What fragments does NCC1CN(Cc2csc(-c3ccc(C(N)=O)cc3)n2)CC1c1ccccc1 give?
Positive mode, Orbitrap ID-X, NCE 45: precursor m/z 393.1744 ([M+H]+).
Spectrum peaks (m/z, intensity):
- Large (> 30 %): 217.0431 [C11H9N2OS+]
- Medium (5–30 %): 70.9950 131.0855 [C10H11+] 147.0553 146.0964 [C10H12N+] 158.0964 [C11H12N+]
- Small (≤ 5 %): 91.0542 [C7H7+] 235.0537 44.9794 129.0698 [C10H9+] 160.1121 [C11H14N+] 159.1043 [C11H13N+]
